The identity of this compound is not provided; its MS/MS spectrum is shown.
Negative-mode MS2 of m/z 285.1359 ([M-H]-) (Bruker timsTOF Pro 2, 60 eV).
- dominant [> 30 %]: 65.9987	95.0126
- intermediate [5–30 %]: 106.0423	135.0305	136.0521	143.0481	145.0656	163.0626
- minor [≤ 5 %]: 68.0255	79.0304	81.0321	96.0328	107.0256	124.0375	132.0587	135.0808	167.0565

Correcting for [M-H]-, the parent compound comes out at 285.1359 + 1.0073 = 286.1432 Da.
Mass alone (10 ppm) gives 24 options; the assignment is C15H18N4O2, error +0.7 ppm, RDBE 9.
Diagnostic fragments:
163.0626 C7H7N4O-, loss of C8H10O
145.0656 C10H9O-, loss of C5H8N4O
136.0521 C6H6N3O-, loss of C9H11NO
135.0305 C5H3N4O-, loss of C10H14O
68.0255 C2H2N3-, loss of C13H15NO2
Here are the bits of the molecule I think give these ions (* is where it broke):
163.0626 *C1CCCN1C(=O)c1c[nH]nn1
145.0656 *CC(*)Cc1ccccc1OC
135.0305 *CCN(*)C(=O)c1c[nH]nn1
68.0255 *c1c[nH]nn1
The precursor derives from 4-{2-[(2-methoxyphenyl)methyl]pyrrolidine-1-carbonyl}-1H-1,2,3-triazole (C15H18N4O2), SMILES COc1ccccc1CC1CCCN1C(=O)c1c[nH]nn1.
